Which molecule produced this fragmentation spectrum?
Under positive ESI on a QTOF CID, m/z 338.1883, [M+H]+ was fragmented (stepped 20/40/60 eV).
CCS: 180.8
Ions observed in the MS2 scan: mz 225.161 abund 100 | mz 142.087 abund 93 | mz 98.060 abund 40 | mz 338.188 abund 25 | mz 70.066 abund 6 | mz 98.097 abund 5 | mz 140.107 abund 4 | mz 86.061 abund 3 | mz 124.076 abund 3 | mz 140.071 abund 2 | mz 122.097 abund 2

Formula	C17H24FN3O3
Smiles	O=C1CCCN1CC(O)CN1CCC(Oc2ncccc2F)CC1
